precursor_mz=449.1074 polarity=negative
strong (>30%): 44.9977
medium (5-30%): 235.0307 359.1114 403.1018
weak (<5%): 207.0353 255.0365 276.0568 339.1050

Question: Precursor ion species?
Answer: [M+HCOO]-
Question: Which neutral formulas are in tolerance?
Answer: C14H29O7PS2 (-0.1 ppm), C19H15F3N4O3 (-1.1 ppm), C14H24ClF3N4S2 (+2.2 ppm), C16H21F5O4S (+2.8 ppm), C15H17N8O4P (-4.6 ppm); 102 CHNOPSFCl formulas within 5 ppm
Question: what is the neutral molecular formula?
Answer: C19H15F3N4O3
Question: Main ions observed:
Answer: 403.1018 C19H14F3N4O3-; 359.1114 C18H14F3N4O-; 44.9977 CHO2-
Question: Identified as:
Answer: Tosufloxacin
Question: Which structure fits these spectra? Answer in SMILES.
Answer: NC1CCN(c2nc3c(cc2F)c(=O)c(C(=O)O)cn3-c2ccc(F)cc2F)C1
Question: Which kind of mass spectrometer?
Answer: Orbitrap ID-X, MSn scans merged into one pseudo-MS2
Question: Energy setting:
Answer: NCE 15/20/40/60 merged
